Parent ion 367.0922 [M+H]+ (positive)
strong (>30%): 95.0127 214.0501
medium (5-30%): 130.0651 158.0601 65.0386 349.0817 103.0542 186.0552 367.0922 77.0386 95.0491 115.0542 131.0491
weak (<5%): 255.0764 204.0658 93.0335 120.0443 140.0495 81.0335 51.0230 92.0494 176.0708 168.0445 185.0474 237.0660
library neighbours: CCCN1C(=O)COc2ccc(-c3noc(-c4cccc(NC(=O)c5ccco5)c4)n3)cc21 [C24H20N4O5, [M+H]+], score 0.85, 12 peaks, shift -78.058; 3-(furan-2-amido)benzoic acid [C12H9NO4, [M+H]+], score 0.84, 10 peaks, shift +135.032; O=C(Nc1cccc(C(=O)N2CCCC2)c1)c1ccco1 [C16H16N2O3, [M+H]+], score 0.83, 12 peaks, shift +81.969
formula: C19H14N2O6
diagnostic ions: 77.0386 = phenyl
class: Anilides
smiles: O=C(Nc1ccc(O)c(C(=O)O)c1)c1cccc(NC(=O)c2ccco2)c1
instrument: Orbitrap ID-X, MSn scans merged into one pseudo-MS2
collision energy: merged NCE 20/30/40/60
